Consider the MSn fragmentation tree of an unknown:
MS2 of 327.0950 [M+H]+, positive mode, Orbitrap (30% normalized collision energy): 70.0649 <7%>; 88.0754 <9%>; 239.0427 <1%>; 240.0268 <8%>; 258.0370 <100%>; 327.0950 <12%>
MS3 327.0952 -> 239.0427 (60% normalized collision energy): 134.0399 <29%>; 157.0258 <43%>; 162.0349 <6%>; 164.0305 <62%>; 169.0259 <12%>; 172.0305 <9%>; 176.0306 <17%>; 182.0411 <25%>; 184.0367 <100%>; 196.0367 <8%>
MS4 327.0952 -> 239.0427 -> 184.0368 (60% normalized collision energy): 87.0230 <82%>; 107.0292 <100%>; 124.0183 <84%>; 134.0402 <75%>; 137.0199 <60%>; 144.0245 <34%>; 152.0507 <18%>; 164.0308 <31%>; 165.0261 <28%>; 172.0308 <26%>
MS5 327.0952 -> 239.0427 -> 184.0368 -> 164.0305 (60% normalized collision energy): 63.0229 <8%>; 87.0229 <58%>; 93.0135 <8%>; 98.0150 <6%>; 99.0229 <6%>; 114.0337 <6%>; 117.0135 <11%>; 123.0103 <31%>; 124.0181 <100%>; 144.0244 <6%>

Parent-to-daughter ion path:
C15H14F3N2O3+ -(C4H8O2)-> C11H6F3N2O+ -(C2HNO)-> C9H5F3N+ -(FH)-> C9H4F2N+
{"formula": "C15H13F3N2O3", "smiles": "CC1(O)CN(C(=O)c2cc3ccc(C(F)(F)F)cc3[nH]c2=O)C1"}
